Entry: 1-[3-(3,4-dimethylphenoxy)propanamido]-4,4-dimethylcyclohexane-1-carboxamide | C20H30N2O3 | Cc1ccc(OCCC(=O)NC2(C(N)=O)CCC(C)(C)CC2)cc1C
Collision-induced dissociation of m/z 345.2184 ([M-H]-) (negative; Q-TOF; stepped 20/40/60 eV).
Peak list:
dominant: 223.1453 [C12H19N2O2-] / 121.0665 [C8H9O-] | intermediate: 119.0502 [C8H7O-] | minor: 205.1347 [C12H17N2O-]
CCS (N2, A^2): 193.8
